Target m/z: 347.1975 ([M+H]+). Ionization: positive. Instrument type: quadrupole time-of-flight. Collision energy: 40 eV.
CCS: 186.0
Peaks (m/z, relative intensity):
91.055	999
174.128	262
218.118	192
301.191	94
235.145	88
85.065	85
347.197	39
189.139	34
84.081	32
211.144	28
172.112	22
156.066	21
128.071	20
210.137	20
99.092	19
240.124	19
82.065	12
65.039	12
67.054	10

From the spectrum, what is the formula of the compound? C19H26N2O4
Structure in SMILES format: O=C(NC1(C(=O)O)CCCN(Cc2ccccc2)C1)C1CCCCO1
Best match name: 1-benzyl-3-(oxane-2-amido)piperidine-3-carboxylic acid
